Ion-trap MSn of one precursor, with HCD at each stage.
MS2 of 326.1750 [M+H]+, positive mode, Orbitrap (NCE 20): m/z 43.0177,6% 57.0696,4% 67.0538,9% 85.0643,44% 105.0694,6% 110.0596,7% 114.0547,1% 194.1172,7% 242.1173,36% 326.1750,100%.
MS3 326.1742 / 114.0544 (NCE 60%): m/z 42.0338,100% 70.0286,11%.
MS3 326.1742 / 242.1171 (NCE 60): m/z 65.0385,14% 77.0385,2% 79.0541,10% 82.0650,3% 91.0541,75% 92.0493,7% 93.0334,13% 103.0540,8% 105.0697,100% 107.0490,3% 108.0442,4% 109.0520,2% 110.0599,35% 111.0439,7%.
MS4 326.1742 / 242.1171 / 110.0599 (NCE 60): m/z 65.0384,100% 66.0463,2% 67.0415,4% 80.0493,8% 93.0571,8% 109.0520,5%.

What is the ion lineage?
C20H24NO3+, minus C5H8O gives C15H16NO2+, minus C9H8O gives C6H8NO+
Q: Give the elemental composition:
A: C20H23NO3
Q: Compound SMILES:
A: O=C(CCc1ccccc1)Nc1ccc(OCC2CCCO2)cc1
